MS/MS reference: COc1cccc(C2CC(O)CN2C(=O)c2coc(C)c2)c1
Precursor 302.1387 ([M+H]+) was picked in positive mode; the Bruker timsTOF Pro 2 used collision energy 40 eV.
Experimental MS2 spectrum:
81.0335 = 3 C5H5O+; 109.0289 = 100 C6H5O2+; 127.0546 = 3 C10H7+; 144.0576 = 14 C10H8O+; 159.0811 = 7 C11H11O+
CCS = 169.8
